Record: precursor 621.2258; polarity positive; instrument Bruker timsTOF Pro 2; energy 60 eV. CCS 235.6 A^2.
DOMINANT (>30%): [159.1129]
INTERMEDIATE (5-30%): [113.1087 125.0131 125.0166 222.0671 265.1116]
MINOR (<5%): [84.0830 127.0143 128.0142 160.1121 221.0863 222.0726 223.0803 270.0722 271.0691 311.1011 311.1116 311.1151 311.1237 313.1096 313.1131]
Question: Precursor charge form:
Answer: [2M+H]+
Question: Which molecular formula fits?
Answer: C15H19ClN2O3
Question: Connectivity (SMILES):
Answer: C(C)(C(=O)O)N1CCN(C(=O)Cc2ccccc2Cl)CC1
